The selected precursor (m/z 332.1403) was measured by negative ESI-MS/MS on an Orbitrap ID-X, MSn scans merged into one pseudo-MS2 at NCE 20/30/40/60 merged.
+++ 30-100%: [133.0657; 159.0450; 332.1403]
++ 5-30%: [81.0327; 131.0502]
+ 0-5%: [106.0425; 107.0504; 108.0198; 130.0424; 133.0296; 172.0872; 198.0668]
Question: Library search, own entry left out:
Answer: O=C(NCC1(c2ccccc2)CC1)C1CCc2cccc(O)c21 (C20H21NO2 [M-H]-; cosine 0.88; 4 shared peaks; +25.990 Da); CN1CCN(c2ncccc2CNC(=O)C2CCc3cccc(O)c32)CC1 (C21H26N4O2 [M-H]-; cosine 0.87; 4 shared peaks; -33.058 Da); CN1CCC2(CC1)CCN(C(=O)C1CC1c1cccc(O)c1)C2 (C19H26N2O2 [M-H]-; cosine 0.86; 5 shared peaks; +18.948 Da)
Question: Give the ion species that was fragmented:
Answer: [M-H]-
Question: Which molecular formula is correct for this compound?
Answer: C20H19N3O2
Question: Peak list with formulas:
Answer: 159.0450 C10H7O2-; 133.0657 C9H9O-; 131.0502 C9H7O-
Question: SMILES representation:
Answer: O=C(Nc1cnn(Cc2ccccc2)c1)C1CCOc2ccccc21
